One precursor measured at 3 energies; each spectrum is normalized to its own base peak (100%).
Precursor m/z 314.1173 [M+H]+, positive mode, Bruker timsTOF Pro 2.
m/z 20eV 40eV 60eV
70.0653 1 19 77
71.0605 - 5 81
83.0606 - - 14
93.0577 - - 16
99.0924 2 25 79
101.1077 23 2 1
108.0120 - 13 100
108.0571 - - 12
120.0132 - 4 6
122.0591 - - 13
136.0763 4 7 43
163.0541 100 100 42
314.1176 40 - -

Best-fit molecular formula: C13H19N3O4S. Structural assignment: COc1ccc(NC(=O)CN2CCCN(C)S2(=O)=O)cc1. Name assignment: N-(4-methoxyphenyl)-2-(6-methyl-1,1-dioxo-1lambda6,2,6-thiadiazinan-2-yl)acetamide.
